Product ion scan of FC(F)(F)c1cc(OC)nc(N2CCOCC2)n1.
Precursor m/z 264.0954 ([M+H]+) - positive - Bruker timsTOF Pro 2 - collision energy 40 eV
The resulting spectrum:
mz=82.0298 | h=3; mz=83.0611 | h=18 | label=C4H7N2+; mz=134.0217 | h=11; mz=141.0266 | h=3; mz=143.0422 | h=11; mz=161.0330 | h=4 | label=C6H4F3N2+; mz=164.0323 | h=6; mz=168.0372 | h=6 | label=C7H4F2N3+; mz=177.0277 | h=100 | label=C6H4F3N2O+; mz=185.0398 | h=4; mz=200.0636 | h=10 | label=C8H8F2N3O+; mz=204.0390 | h=7 | label=C7H5F3N3O+; mz=205.0457 | h=4; mz=220.0700 | h=46 | label=C8H9F3N3O+; mz=246.0850 | h=4 | label=C10H11F3N3O+; mz=264.0964 | h=4 | label=C10H13F3N3O2+
